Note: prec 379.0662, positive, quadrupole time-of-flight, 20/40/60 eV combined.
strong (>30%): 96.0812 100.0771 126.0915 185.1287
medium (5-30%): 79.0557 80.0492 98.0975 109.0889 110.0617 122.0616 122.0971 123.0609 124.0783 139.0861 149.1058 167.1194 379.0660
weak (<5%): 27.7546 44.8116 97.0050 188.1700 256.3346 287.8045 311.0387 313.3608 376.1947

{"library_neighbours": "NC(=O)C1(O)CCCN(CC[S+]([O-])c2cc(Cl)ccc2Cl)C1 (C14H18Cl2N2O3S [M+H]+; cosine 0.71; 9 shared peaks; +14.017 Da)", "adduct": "[M+H]+", "candidate_formulas": "C8H20Cl2N8OS2 (+2.8 ppm), C15H20Cl2N2O3S (+4.6 ppm), C12H11F4N6O2P (-7.4 ppm), C13H10N6O8 (+7.7 ppm), C15H7FN10S (+7.8 ppm); 189 CHNOPSFCl formulas within 10 ppm", "formula": "C15H20Cl2N2O3S", "fragments": "185.1287 C9H17N2O2+, 100.0771 C5H10NO+, 96.0812 C6H10N+", "groups": "amide, alcohol, tertiary amine, benzene ring, piperidine, aryl chloride", "smiles": "N1(CCS(=O)c2cc(Cl)ccc2Cl)CCCC(O)(CC(N)=O)C1"}
